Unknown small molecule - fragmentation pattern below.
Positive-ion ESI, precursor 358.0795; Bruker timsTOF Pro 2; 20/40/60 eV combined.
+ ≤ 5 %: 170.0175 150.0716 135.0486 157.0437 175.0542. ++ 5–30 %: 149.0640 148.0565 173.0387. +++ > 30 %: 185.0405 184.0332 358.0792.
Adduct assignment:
[M+H]+
Monoisotopic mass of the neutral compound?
357.0714
Formula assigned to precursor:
C15H18ClFN3O2S+
Suggest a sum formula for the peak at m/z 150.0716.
C9H9FN+
Molecular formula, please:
C15H17ClFN3O2S
From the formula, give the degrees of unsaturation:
8
Groups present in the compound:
aniline nitrogen, sulfonamide, benzene ring, imidazole, aryl fluoride, aryl chloride
Structure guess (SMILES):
CC(C)n1cnc(S(=O)(=O)N2CCCc3c(Cl)ccc(F)c32)c1
